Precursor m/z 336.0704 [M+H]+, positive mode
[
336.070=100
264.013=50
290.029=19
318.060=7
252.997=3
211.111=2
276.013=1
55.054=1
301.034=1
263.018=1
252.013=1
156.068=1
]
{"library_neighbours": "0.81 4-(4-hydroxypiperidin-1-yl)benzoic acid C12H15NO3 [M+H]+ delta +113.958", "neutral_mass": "335.0633", "formula": "C15H18BrN3O", "groups": "alcohol, pyridine, piperidine, aryl bromide", "smiles": "Cc1nc2nc(N3CCC(O)CC3)ccc2c(C)c1Br", "instrument": "Orbitrap ID-X", "collision_energy": "NCE 20/60 merged"}
